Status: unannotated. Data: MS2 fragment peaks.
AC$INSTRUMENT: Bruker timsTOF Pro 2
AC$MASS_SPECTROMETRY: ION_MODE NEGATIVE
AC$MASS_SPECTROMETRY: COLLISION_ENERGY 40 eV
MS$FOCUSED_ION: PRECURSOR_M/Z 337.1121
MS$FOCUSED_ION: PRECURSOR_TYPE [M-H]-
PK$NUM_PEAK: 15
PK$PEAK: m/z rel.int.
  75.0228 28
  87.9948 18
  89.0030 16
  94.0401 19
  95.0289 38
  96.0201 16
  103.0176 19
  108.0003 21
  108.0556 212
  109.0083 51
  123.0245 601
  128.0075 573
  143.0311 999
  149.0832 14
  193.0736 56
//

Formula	C15H16F2N4O3
Smiles	O=C(NCC1CCC(c2ncn[nH]2)O1)c1c(F)ccc(OC)c1F
